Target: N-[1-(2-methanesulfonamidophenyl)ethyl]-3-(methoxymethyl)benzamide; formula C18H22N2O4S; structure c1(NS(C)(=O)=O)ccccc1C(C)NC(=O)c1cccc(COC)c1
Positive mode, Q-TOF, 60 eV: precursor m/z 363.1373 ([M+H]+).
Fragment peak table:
89.0391,"13"
91.0548,"21"
104.0501,"7"
117.0581,"5"
118.0659,"71"
119.0734,"100"
121.0656,"3"
134.0609,"4"
149.0605,"5"
